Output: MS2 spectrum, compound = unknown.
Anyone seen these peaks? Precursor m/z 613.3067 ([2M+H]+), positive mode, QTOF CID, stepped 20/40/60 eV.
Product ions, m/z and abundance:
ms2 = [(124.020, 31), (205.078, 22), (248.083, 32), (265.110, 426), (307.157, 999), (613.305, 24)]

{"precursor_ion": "C30H39F2N8O4+", "fragments": "307.157 C15H20FN4O2+, 248.083 C12H11FN3O2+", "formula": "C15H19FN4O2", "rdbe": "8", "groups": "amide; urea; pyridine; piperidine; aryl fluoride", "smiles": "CC(C)N1C(=O)NC2CN(C(=O)c3ccncc3F)CCC21", "name": "(3aR,7aS)-5-(3-fluoropyridine-4-carbonyl)-1-(propan-2-yl)-octahydro-1H-imidazo[4,5-c]pyridin-2-one"}
